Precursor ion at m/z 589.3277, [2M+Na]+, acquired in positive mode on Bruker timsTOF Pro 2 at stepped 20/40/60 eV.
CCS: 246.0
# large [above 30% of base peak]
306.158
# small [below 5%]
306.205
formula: C17H21N3O
precursor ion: C34H42N6NaO2+
fragments: 306.158 C17H21N3NaO+
